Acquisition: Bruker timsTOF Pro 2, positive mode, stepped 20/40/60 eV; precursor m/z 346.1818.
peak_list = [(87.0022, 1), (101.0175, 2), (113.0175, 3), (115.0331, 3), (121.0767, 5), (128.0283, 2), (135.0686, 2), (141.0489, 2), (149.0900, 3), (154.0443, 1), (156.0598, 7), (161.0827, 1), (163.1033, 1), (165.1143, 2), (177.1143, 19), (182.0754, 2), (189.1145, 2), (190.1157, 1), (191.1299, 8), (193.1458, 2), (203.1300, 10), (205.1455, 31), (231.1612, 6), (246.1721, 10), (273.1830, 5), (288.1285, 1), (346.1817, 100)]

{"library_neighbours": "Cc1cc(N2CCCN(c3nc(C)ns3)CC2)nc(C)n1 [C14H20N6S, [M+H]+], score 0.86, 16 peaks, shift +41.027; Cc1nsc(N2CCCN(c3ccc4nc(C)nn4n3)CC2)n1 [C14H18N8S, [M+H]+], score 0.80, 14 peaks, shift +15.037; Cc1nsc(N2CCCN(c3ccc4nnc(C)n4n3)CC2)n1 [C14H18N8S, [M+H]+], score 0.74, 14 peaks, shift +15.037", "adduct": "[M+H]+", "candidate_formulas": "C13H30ClFN3O2P (-0.9 ppm), C16H23N7S (+2.8 ppm), C15H25ClFN5O (+3.9 ppm), C17H28FNO3S (-8.3 ppm), C15H22F3N5O (-9.0 ppm); 43 CHNOPSFCl formulas within 10 ppm", "formula": "C16H23N7S", "fragments": "246.1721 C13H20N5+, 231.1612 C13H19N4+, 205.1455 C11H17N4+, 203.1300 C11H15N4+, 191.1299 C10H15N4+, 177.1143 C9H13N4+, 156.0598 C6H10N3S+", "smiles": "C1CN(c2cc(N3CCCC3)ncn2)CCN(c2nc(C)ns2)C1"}
